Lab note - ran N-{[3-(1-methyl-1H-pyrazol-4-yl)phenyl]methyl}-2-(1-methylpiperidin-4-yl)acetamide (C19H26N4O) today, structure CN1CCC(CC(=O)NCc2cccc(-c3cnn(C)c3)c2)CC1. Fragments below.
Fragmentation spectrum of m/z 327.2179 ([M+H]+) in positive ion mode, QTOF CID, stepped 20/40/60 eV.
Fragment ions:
mz:
83.0496, 96.0812, 103.0547, 130.0654, 140.1074, 155.0609, 171.0920, 327.2183
Abundance:
6, 64, 9, 6, 100, 12, 50, 88
